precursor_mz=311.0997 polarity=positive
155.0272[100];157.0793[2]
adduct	[M+H]+
formula	C13H18N4OS2
rdbe	7
groups	amide; thioether; imidazole; thiazole
smiles	Cn1ccnc1SCC(=O)Nc1nc(C(C)(C)C)cs1
instrument	Orbitrap ID-X
collision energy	20% (normalized)
